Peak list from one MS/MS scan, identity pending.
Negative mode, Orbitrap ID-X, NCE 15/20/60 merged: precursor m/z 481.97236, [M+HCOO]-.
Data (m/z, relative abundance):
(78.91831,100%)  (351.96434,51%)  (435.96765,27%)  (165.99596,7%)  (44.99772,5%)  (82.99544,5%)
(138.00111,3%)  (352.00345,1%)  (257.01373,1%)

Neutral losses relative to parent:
CH2O2 (formic acid from the adduct) to 435.96765
Based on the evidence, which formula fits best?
C18H16BrNO3S2
Write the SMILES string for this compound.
COc1ccc(Br)c(C(=O)NCC(O)(c2ccsc2)c2cccs2)c1
